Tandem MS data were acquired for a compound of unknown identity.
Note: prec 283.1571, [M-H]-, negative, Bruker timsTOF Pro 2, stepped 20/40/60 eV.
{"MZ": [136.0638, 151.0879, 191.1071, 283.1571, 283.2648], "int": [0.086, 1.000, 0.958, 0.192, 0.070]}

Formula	C16H20N4O
Groups	phenol; nitrile; pyridine; pyrazole
Smiles	Oc1c(CCC#N)c(C(C)(C)C)nn1Cc1cccnc1
